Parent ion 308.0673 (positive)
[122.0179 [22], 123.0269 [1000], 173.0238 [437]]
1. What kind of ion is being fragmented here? [M+H]+
2. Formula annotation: C14H11F2N3OS
3. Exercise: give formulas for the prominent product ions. 173.0238 C8H7F2S+
4. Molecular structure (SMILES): O=c1n(Cc2ccc(SC(F)F)cc2)nc2ccccn12
5. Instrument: Bruker timsTOF Pro 2
6. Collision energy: 40 eV
